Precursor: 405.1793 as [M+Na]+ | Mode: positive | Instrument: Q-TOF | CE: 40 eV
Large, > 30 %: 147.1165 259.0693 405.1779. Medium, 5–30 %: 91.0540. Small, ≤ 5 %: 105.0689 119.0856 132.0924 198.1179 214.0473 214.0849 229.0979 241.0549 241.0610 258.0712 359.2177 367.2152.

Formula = C22H26N2O4
Smiles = CCCc1ccc(C(C)N(CC(N)=O)C(=O)c2ccc3c(c2)OCCO3)cc1
